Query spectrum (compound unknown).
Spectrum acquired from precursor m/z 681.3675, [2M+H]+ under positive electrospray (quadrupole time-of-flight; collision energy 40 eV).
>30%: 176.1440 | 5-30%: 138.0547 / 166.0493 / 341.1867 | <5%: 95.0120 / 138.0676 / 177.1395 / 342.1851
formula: C20H24N2O3
groups: amide; benzene ring; furan
smiles: CC(NC(=O)c1ccoc1)C(=O)N1CC(C(C)(C)C)c2ccccc21
